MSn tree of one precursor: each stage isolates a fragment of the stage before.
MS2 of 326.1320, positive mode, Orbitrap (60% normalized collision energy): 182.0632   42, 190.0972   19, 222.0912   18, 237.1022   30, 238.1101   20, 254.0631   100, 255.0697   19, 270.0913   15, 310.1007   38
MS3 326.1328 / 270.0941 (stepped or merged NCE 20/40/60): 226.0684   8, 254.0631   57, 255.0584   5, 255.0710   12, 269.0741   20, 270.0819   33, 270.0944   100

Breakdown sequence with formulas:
C18H20N3OS+, minus C2H4N2 gives C16H16NOS+
Question: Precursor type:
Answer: [M+H]+
Question: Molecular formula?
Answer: C18H19N3OS
Question: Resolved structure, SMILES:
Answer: CNc1nc(-c2ccccc2)c(-c2ncc(C)c(OC)c2C)s1
